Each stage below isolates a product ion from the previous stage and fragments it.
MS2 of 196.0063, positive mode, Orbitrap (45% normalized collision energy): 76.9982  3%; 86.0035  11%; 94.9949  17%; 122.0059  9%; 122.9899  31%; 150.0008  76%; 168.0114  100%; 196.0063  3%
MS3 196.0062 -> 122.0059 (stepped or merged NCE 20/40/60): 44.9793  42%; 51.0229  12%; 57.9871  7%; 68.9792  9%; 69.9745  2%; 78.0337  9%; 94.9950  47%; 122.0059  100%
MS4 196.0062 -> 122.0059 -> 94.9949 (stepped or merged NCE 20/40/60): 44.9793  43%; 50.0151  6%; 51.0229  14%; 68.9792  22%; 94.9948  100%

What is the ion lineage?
C8H6NO3S+ -(C2H2O3)-> C6H4NS+ -(CHN)-> C5H3S+
Adduct:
[M+H]+
So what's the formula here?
C8H5NO3S
Molecular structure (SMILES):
O=C(O)c1cc2ccsc2c(=O)[nH]1
Identified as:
7-oxo-6H,7H-thieno[2,3-c]pyridine-5-carboxylic acid
